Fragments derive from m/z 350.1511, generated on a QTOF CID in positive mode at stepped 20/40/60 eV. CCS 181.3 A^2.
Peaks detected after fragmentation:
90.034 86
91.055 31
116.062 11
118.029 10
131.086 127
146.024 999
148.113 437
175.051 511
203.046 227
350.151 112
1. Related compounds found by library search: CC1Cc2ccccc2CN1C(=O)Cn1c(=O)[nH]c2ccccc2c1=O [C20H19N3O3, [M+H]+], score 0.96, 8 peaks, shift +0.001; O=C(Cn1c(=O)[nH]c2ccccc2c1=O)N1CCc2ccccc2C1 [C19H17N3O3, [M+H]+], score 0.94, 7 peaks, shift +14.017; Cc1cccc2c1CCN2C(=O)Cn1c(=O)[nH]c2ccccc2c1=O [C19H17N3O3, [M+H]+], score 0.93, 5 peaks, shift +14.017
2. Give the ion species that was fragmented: [M+H]+
3. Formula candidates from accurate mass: C18H24NO4P (-1.3 ppm), C12H21ClFN7O2 (+2.6 ppm), C20H19N3O3 (+3.4 ppm); 62 CHNOPSFCl formulas within 10 ppm
4. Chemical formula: C20H19N3O3
5. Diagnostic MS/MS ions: 91.055 = benzyl/tropylium
6. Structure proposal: CC1c2ccccc2CCN1C(=O)Cn1c(=O)[nH]c2ccccc2c1=O
